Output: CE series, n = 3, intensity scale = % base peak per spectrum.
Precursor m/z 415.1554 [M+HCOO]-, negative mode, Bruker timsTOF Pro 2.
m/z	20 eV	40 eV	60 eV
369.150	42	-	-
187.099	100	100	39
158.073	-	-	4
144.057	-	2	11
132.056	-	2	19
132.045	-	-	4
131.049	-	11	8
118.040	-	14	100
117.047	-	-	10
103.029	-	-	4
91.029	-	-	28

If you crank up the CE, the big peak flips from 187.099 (C10H11N4-) to 118.040 (C6H4N3-).
Propose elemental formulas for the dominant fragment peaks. 369.150 C18H21N6OS-; 187.099 C10H11N4-; 144.057 C8H6N3-; 132.056 C7H6N3-; 118.040 C6H4N3-; 117.047 C7H5N2-; 91.029 C5H3N2-. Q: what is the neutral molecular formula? C18H22N6OS. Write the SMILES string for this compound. Cc1cnc(C(C)CNC(=O)N2CCN(c3ccc(C#N)cn3)CC2)s1. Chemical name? 4-(5-cyanopyridin-2-yl)-N-[2-(5-methyl-1,3-thiazol-2-yl)propyl]piperazine-1-carboxamide.
